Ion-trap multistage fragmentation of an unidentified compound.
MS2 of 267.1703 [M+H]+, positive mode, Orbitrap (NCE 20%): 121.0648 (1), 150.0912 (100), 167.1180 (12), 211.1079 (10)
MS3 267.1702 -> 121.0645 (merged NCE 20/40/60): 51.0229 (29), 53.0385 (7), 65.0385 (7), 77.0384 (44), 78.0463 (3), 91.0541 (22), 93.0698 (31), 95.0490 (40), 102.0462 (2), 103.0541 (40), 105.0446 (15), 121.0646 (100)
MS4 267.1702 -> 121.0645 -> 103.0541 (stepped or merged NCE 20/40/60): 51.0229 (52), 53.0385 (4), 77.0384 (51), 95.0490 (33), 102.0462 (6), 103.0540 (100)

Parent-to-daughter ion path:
C14H23N2O3+ -(C6H14N2O2)-> C8H9O+ -(H2O)-> C8H7+
Which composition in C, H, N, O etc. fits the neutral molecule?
C14H22N2O3
Annotation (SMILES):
COc1ccccc1C(CN)NC(=O)OC(C)(C)C
Compound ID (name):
tert-Butyl (R)-(2-amino-1-(2-methoxyphenyl)ethyl)carbamate
